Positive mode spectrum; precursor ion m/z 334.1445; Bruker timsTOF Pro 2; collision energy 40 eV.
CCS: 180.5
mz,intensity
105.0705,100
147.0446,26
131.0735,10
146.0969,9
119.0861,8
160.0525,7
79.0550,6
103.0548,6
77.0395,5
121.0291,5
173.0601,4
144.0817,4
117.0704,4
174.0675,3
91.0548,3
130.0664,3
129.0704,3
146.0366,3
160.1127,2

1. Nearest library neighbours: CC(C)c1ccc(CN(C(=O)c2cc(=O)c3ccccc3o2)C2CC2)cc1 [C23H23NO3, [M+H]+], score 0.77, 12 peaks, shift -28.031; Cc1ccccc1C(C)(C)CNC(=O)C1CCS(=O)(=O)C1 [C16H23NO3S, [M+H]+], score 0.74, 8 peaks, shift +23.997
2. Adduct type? [M+H]+
3. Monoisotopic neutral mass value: 333.1365
4. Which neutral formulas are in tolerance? C21H19NO3 (+2.2 ppm), C19H21F2NS (+2.8 ppm), C15H21F2NO5 (-4.7 ppm), C10H21F2N3O7 (+7.4 ppm), C15H24ClNO5 (+8.8 ppm); 54 CHNOPSFCl formulas within 10 ppm
5. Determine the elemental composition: C21H19NO3
6. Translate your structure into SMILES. Cc1ccc(CN(C(=O)c2cc(=O)c3ccccc3o2)C2CC2)cc1
7. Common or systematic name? N-cyclopropyl-N-[(4-methylphenyl)methyl]-4-oxo-4H-chromene-2-carboxamide
